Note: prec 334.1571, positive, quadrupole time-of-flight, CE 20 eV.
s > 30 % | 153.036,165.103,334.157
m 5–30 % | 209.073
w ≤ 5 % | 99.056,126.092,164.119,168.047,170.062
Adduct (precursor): [M+H]+. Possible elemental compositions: C11H26Cl2FN5O (-0.1 ppm), C17H20FN3O3 (+2.9 ppm), C15H17F2N7 (-4.6 ppm), C11H25ClFN3O5 (+9.4 ppm); 48 CHNOPSFCl formulas within 10 ppm. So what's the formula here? C17H20FN3O3. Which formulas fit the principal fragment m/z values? 170.062 C8H9FNO2+, 153.036 C8H6FO2+. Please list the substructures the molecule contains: amide, methoxy, benzene ring, aryl fluoride. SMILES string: COc1cccc(C(=O)NC2CCC(Cc3nnc(C)o3)C2)c1F. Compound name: 2-fluoro-3-methoxy-N-[(1S,3R)-3-[(5-methyl-1,3,4-oxadiazol-2-yl)methyl]cyclopentyl]benzamide.
